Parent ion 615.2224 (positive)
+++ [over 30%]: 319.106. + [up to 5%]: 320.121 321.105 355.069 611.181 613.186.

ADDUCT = [2M+Na]+
FORMULA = C14H17FN2O4
INSTRUMENT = Bruker timsTOF Pro 2
COLLISION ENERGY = 20 eV
CCS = 225.8
